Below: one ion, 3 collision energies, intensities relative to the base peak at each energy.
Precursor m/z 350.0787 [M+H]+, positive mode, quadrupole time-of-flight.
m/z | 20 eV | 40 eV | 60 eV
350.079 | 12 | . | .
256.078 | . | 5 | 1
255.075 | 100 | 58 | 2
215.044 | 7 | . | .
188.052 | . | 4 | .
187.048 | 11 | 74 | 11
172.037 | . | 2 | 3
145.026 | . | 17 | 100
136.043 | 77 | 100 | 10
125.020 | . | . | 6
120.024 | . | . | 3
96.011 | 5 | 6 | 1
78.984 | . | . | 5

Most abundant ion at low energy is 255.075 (C12H10F3N2O+); at high energy it is 145.026 (C7H4F3+).
Determine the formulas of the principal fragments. 255.075 C12H10F3N2O+; 187.048 C8H6F3N2+; 145.026 C7H4F3+; 136.043 C4H10NO2S+. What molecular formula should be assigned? C13H14F3N3O3S. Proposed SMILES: CC(C)(NS(C)(=O)=O)c1nc(-c2cccc(C(F)(F)F)c2)no1.
